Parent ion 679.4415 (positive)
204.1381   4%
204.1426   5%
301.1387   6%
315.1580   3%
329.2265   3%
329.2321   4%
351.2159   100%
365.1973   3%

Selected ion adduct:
[2M+Na]+
Based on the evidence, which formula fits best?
C19H28N4O
Substructure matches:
amide; aniline nitrogen; benzene ring; pyrazole
Tentative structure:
c1nn(C)cc1CCNC(=O)c1cccc(NCC(C)(C)C)c1C
Which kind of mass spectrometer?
Bruker timsTOF Pro 2
Collision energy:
40 eV
Collision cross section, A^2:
260.6
